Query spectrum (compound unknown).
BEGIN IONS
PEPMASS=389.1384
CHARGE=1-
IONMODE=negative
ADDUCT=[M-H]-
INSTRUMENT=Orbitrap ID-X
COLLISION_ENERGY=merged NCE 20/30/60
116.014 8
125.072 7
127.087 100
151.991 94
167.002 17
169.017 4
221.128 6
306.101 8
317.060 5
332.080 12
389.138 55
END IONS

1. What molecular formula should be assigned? C19H23ClN4O3
2. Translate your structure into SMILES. CN(CC(=O)NC1CC1)C(=O)C1CCN(c2noc3ccc(Cl)cc23)CC1
